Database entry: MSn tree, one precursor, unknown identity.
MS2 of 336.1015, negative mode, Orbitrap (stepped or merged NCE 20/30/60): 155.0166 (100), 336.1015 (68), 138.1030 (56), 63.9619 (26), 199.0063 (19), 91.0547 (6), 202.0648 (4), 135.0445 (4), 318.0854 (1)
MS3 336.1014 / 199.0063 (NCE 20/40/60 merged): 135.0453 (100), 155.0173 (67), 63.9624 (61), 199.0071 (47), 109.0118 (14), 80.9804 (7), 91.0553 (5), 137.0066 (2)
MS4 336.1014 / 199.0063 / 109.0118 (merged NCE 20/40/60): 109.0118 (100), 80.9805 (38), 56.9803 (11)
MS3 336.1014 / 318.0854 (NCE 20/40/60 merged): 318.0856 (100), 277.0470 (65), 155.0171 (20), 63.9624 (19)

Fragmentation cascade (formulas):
C15H18N3O4S-, minus C7H11N3 gives C8H7O4S-, minus C2H2O4 gives C6H5S-
Adduct: [M-H]-
Formula: C15H19N3O4S
Smiles: Cc1ccc(S(=O)(=O)Nc2cc(C(C)(C)C)[nH]n2)cc1C(=O)O
